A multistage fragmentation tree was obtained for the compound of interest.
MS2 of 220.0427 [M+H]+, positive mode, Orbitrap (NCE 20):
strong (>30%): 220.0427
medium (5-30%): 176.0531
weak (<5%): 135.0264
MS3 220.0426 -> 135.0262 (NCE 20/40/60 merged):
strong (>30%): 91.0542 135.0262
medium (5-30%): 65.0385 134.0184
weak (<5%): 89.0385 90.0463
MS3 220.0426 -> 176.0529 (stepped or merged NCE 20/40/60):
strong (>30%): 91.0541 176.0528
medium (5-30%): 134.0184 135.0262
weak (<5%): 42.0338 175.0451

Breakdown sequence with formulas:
C11H10NO2S+ -(CO2)-> C10H10NS+
{"formula": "C11H9NO2S", "smiles": "Cc1nc(-c2ccc(C(=O)O)cc2)cs1"}
